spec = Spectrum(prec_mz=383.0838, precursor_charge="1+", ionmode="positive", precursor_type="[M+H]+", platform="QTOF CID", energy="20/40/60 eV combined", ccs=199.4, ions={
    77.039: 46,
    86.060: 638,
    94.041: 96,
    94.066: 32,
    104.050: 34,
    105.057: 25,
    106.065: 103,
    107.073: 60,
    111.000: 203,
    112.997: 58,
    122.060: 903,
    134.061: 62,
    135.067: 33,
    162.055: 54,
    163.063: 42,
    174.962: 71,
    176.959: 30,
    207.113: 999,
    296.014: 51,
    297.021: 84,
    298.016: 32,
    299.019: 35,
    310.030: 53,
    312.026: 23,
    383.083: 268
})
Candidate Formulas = C12H22ClF3N2O2S2 (+0.5 ppm), C20H18ClF3S (-1.2 ppm), C17H19ClN2O4S (+2.9 ppm), C17H20Cl2N4S (-5.4 ppm), C11H20ClN6O3PS (+5.6 ppm); 187 CHNOPSFCl formulas within 10 ppm
Formula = C17H19ClN2O4S
Precursor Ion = C17H20ClN2O4S+
Fragments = 207.113 C11H15N2O2+, 122.060 C7H8NO+, 111.000 C6H4Cl+, 106.065 C7H8N+, 86.060 C4H8NO+
Diagnostic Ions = 77.039 = phenyl
Groups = amide, aniline nitrogen, sulfonamide, benzene ring, aryl chloride
Smiles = CCNC(=O)COc1ccc(N(C)S(=O)(=O)c2ccc(Cl)cc2)cc1
